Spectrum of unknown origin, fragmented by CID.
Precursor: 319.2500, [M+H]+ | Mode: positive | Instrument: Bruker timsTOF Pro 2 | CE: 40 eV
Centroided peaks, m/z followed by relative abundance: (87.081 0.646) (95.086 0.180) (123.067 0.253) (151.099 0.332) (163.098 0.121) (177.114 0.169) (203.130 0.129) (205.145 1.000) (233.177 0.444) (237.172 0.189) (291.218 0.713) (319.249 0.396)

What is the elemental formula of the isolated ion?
C18H31N4O+
Peak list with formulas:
291.218 C16H27N4O+; 205.145 C11H17N4+; 87.081 C5H11O+
Identify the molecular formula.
C18H30N4O
Which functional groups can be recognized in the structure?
methoxy, aniline nitrogen, piperidine
Molecular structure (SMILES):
CCC(Cn1c(C2CCC2)nnc1N1CCCC2(CC2)C1)OC
